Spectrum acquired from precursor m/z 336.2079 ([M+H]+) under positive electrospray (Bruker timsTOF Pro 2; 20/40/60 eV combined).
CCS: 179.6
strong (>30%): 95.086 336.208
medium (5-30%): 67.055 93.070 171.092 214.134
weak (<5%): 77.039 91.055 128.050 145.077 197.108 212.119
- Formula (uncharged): C21H25N3O
- Predicted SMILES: CC1(C(=O)N2CCN(c3ccc4ccccc4n3)CC2)CC=CCC1
